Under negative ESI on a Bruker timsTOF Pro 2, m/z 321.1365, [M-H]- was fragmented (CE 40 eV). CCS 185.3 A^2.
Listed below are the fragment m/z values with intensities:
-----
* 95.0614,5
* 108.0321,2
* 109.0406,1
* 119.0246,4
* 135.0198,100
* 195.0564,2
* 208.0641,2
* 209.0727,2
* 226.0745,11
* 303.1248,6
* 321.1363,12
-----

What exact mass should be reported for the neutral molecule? 322.1430. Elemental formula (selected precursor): C18H17N4O2-. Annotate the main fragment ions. 303.1248 C18H15N4O-, 226.0745 C13H10N2O2-, 135.0198 C6H3N2O2-. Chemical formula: C18H18N4O2. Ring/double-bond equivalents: 12. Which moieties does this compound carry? amide; phenol; benzene ring; pyridine; pyrazole. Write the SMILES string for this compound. Cc1cc(C)n(Cc2cccc(C(=O)Nc3cnccc3O)c2)n1. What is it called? 3-[(3,5-dimethyl-1H-pyrazol-1-yl)methyl]-N-(4-hydroxypyridin-3-yl)benzamide.
